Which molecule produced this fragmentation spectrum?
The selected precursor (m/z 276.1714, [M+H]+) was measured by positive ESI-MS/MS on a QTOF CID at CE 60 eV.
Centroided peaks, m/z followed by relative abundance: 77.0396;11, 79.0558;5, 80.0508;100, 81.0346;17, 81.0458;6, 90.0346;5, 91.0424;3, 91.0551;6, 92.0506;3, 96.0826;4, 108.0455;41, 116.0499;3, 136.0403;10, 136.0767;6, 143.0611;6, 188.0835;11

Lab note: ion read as [M+H]+, so M = 276.1714 - 1.0073 = 275.1641 Da.
Of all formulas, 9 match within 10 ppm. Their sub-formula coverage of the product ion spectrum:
C8H21N9S +0.2 ppm, 61%
C15H21N3O2 +2.7 ppm, 98%
C10H22ClN7 +5.8 ppm, 76%
C8H18FN9O +8.3 ppm, 91%
For C15H21N3O2, m/z 136.0403 corresponds to C7H6NO2+; C8H18FN9O offers no such fragment.
Given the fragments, C15H21N3O2 is the most plausible formula (+2.7 ppm; RDBE 7).
Which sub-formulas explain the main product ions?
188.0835 C10H10N3O+, loss of C5H12O
143.0611 C9H7N2+, loss of C6H15NO2
136.0767 C8H10NO+, loss of C7H12N2O
136.0403 C7H6NO2+, loss of C8H16N2
108.0455 C6H6NO+, loss of C9H16N2O
81.0458 C4H5N2+, loss of C11H17NO2
80.0508 C5H6N+, loss of C10H16N2O2
79.0558 C6H7+, loss of C9H15N3O2
77.0396 C6H5+, loss of C9H17N3O2
Parts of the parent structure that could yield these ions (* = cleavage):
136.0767 *Cc1cccc(OCC)n1
136.0403 *Oc1cccc(CC(*)=O)n1
Formula C15H21N3O2 - structure CCOc1cccc(CC(=O)N2CC3CCC3(N)C2)n1.
